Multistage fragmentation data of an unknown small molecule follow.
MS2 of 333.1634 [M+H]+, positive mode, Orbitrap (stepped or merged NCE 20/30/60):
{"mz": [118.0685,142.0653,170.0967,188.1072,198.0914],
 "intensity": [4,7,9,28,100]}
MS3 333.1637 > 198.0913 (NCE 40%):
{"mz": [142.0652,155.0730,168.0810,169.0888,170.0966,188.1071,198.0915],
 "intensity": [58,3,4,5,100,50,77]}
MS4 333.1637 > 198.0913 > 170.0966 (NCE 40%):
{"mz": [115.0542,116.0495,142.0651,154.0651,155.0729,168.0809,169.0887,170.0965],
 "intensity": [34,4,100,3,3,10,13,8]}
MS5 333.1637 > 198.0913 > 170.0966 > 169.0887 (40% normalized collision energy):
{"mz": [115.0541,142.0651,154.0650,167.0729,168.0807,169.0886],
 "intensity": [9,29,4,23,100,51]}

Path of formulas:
C18H25N2O2S+ -(C5H13NOS)-> C13H12NO+ -(CO)-> C12H12N+ -(H)-> C12H11N+
Question: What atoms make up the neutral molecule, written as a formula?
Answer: C18H24N2O2S
Question: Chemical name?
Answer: EiM08-40300
Question: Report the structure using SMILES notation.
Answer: CSCCC(CO)NC(=O)c1ccc2[nH]c3c(c2c1)CCCC3
